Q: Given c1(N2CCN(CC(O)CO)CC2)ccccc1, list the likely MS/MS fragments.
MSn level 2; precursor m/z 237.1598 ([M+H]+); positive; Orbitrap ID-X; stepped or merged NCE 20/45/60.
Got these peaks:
- 56.049	11
- 70.065	18
- 84.081	9
- 100.076	4
- 104.049	12
- 118.065	7
- 118.086	17
- 120.081	27
- 132.081	17
- 160.100	21
- 175.123	5
- 237.160	100
